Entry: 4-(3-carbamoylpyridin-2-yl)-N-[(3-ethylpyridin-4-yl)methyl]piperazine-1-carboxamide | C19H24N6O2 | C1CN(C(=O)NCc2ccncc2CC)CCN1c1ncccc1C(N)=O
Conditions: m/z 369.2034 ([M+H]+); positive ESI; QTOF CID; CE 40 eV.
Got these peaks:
large: 190.0983, 163.0874, 147.0561, 135.0559, 173.0718
medium: 216.0776, 161.0716, 145.0767, 190.0620, 188.0830, 162.0677, 233.1042, 207.1254, 119.0608, 162.1033, 146.0736
small: 120.0817
CCS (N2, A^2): 183.2
